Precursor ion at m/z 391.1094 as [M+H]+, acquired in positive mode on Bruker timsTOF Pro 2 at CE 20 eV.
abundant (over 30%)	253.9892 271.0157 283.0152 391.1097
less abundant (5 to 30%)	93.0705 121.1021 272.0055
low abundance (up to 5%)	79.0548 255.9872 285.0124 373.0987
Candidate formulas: C19H20Cl2N4O (+1.8 ppm), C14H25ClF2N2O2S2 (+1.8 ppm), C15H28Cl2O5S (-3.4 ppm), C16H16FN6O3P (+4.0 ppm); 173 CHNOPSFCl formulas within 10 ppm. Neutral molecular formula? C19H20Cl2N4O. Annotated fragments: 283.0152 C11H9Cl2N4O+; 271.0157 C10H9Cl2N4O+; 253.9892 C10H6Cl2N3O+. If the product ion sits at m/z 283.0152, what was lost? C8H12. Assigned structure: Cc1nc(C(=O)N2CC(C3CC3)C2C2CC2)nn1-c1c(Cl)cccc1Cl.
